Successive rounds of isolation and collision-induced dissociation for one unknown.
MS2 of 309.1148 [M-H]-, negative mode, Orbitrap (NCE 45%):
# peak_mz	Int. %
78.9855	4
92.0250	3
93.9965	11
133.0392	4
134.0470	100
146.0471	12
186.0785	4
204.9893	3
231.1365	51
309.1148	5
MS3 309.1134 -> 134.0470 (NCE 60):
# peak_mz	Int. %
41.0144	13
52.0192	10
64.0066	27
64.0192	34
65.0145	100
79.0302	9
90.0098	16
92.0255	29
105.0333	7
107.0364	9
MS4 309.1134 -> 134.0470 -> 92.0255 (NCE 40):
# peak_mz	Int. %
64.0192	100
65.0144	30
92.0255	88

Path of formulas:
C12H17N6O2S- -(C7H13NO2S)-> C5H4N5- -(CH2N2)-> C4H2N3-
Q: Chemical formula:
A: C12H18N6O2S
Q: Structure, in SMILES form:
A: CS(=O)(=O)N1CCC(CNc2ncnc3[nH]ncc23)CC1
